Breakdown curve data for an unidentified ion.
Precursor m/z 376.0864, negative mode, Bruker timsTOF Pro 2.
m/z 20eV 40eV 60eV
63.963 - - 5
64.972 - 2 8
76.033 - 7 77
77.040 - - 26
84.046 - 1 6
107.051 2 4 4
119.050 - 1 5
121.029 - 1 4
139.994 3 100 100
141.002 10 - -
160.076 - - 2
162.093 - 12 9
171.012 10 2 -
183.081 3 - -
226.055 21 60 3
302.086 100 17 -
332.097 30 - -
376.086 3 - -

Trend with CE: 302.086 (C16H16NO3S-) dominant early, 139.994 (C6H4O2S-) dominant late.
- What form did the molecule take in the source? [M-H]-
- Key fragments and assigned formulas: 332.097 C17H18NO4S-; 302.086 C16H16NO3S-; 226.055 C10H12NO3S-; 162.093 C10H12NO-; 141.002 C6H5O2S-; 139.994 C6H4O2S-; 77.040 C6H5-; 76.033 C6H4-
- What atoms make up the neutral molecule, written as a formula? C18H19NO6S
- What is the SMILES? COc1ccc(S(=O)(=O)N2CCOCC2c2ccccc2)cc1C(=O)O
